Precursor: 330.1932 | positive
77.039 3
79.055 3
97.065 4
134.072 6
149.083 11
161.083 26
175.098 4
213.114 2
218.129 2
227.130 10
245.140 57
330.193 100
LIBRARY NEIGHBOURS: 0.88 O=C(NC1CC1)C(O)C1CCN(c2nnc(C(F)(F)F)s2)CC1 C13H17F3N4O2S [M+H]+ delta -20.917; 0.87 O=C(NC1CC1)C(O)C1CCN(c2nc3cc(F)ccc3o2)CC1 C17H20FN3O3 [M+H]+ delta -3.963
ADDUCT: [M+H]+
FORMULA: C17H23N5O2
FRAGMENTS: 245.140 C13H17N4O+, 227.130 C13H15N4+, 175.098 C9H11N4+, 161.083 C8H9N4+, 149.083 C7H9N4+, 134.072 C7H8N3+, 97.065 C6H9O+
RDBE: 9
GROUPS: amide; alcohol; nitrile; piperidine
SMILES: Cc1nnc(N2CCC(C(O)C(=O)NC3CC3)CC2)c(C#N)c1C
INSTRUMENT: Bruker timsTOF Pro 2
COLLISION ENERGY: stepped 20/40/60 eV
CCS: 179.0
